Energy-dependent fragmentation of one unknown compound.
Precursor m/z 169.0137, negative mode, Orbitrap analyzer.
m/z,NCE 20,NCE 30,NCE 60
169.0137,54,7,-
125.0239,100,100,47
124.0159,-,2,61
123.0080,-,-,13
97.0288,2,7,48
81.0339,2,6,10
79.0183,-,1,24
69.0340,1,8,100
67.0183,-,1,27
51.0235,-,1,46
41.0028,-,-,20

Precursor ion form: [M-H]-
Annotate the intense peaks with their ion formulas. 125.0239 C6H5O3-, 124.0159 C6H4O3-, 123.0080 C6H3O3-, 97.0288 C5H5O2-, 81.0339 C5H5O-, 79.0183 C5H3O-
Formula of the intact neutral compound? C7H6O5
What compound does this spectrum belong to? Gallic acid
Annotated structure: c1c(C(=O)O)cc(O)c(O)c1O
